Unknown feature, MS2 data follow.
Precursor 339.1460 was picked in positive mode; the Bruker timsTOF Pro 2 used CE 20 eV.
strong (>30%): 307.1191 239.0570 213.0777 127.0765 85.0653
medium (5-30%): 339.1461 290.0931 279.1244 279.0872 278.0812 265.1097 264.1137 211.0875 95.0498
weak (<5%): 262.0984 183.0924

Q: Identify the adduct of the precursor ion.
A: [M+H]+
Q: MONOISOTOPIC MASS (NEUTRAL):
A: 338.1379
Q: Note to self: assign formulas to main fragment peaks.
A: 307.1191 C17H15N4O2+, 265.1097 C15H13N4O+, 239.0570 C12H7N4O2+, 213.0777 C11H9N4O+, 85.0653 C5H9O+
Q: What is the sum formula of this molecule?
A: C18H18N4O3
Q: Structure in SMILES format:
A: COCC1(Cc2nc(-c3ccc(Oc4ncccn4)cc3)no2)CC1
